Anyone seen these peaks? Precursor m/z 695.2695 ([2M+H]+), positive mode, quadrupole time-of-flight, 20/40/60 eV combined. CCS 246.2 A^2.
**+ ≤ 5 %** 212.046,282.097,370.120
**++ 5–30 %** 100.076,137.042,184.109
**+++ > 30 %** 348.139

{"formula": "C17H21N3O3S", "fragments": "184.109 C8H14N3O2+, 137.042 C8H9S+, 100.076 C5H10NO+", "smiles": "COC1CC(c2nc(C)no2)N(C(=O)C2CCCc3sccc32)C1"}
